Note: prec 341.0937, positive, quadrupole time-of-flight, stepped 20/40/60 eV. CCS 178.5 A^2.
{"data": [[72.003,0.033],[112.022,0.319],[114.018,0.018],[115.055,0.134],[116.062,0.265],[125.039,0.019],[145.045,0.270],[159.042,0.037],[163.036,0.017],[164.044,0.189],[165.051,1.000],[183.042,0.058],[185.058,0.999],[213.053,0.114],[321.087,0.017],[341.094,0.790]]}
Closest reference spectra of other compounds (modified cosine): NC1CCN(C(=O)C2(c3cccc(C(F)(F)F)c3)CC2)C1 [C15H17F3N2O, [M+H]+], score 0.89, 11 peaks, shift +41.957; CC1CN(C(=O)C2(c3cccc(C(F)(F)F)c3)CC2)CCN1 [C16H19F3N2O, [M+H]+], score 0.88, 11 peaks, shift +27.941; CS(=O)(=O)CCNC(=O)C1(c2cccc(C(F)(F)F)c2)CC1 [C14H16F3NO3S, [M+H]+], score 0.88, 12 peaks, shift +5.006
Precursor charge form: [M+H]+
Best-fit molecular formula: C16H15F3N2OS
Structure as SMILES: Cc1csc(CNC(=O)C2(c3cccc(C(F)(F)F)c3)CC2)n1
What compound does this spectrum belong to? N-[(4-methyl-1,3-thiazol-2-yl)methyl]-1-[3-(trifluoromethyl)phenyl]cyclopropane-1-carboxamide
